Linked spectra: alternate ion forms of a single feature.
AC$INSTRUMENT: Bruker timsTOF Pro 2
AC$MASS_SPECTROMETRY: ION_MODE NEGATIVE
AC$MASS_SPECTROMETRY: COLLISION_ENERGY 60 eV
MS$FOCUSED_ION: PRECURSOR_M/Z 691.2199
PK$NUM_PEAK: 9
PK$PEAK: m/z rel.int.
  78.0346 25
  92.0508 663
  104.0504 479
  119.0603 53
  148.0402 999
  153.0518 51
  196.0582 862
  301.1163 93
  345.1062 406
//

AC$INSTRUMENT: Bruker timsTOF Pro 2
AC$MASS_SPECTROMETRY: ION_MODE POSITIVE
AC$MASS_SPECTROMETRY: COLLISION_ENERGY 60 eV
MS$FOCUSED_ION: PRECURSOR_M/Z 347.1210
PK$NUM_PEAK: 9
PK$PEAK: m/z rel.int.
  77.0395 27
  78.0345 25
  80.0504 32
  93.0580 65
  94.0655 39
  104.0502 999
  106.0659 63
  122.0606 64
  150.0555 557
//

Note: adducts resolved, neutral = 346.1136 from 691.2199 as [2M-H]-, 346.1137 from 347.1210 as [M+H]+.
FORMULA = C18H16F2N2O3
FRAGMENTS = from the [M+H]+ precursor, 150.0555 C8H8NO2+, 94.0655 C6H8N+
SMILES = O=C(O)C(Cc1ccncc1)NC(=O)C1CC1c1ccc(F)c(F)c1
NAME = 2-{[2-(3,4-difluorophenyl)cyclopropyl]formamido}-3-(pyridin-4-yl)propanoic acid
